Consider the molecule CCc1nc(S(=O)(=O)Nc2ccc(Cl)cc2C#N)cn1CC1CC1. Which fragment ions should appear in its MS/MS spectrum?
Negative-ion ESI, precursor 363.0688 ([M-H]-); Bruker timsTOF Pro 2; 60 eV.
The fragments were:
strong (>30%): 115.029 148.991 149.999 151.007 229.028 243.044
medium (5-30%): 95.025 114.022 142.041 160.990 166.041 176.002 180.057 189.010 193.052 202.017 207.067 214.005 215.012 257.059
CCS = 187.6
